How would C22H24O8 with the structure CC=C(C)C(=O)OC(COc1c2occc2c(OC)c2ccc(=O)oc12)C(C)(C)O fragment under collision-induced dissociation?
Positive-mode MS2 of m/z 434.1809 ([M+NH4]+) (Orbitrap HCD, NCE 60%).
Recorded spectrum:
strong (>30%): 55.0542 [C4H7+] 83.0491 [C5H7O+] 175.0393 [C10H7O3+] 203.0341 [C11H7O4+] 231.0291 [C12H7O5+]
medium (5-30%): 188.0107 [C10H4O4+] 215.0344 [C12H7O4+] 218.0214 [C11H6O5+] 233.0449 [C12H9O5+]
weak (<5%): 67.0541 [C5H7+] 91.0542 [C7H7+] 101.0597 [C5H9O2+] 119.0493 [C8H7O+] 144.0808 147.0441 [C9H7O2+] 216.0423 [C12H8O4+]
